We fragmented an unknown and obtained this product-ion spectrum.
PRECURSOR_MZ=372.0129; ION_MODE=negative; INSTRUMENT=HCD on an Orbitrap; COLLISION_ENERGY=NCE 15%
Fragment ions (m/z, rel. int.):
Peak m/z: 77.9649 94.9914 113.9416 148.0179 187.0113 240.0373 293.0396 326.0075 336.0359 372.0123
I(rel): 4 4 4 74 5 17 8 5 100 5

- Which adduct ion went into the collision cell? [M+Cl]-
- Neutral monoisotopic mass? 337.0449
- Fragment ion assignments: 336.0359 C8H14N7O2S3-; 240.0373 C8H10N5S2-; 187.0113 C5H7N4S2-; 148.0179 C3H6N3O2S-; 77.9649 NO2S-
- m/z 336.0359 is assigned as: C8H14N7O2S3-
- Molecular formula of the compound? C8H15N7O2S3
- Calculate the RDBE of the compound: 5
- Predicted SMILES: NC(N)=Nc1nc(CSCCC(N)=NS(N)(=O)=O)cs1
- Which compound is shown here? famotidine
